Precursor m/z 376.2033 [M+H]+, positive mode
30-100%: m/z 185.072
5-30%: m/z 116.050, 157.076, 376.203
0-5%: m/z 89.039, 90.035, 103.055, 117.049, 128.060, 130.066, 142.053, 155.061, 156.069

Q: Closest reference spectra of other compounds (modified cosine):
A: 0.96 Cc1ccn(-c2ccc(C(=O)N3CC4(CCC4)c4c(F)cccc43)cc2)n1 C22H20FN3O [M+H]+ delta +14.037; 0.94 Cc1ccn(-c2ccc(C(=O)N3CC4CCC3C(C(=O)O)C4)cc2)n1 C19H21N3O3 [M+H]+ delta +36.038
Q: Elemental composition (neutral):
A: C23H25N3O2
Q: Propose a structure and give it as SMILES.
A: Cc1ccn(-c2ccc(C(=O)N3CCC(COc4ccccc4)CC3)cc2)n1
Q: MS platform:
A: Bruker timsTOF Pro 2
Q: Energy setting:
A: stepped 20/40/60 eV
